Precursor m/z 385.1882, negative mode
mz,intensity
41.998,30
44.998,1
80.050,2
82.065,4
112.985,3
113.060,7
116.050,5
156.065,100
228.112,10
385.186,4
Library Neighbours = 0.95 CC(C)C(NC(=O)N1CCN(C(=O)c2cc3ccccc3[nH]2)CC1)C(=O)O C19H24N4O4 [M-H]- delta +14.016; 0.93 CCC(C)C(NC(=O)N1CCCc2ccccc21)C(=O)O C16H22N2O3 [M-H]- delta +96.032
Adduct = [M-H]-
Neutral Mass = 386.1954
Candidate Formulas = C11H28FN8O4P (-0.1 ppm), C20H26N4O4 (+0.2 ppm), C20H32ClFN2S (-1.0 ppm), C20H29ClF2N2O (+4.7 ppm); 39 CHNOPSFCl formulas within 5 ppm
Formula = C20H26N4O4
Precursor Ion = C20H25N4O4-
Diagnostic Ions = 41.998 = cyanate
Smiles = CCC(C)C(NC(=O)N1CCN(C(=O)c2cc3ccccc3[nH]2)CC1)C(=O)O
Instrument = Orbitrap ID-X
Collision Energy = merged NCE 20/30/60
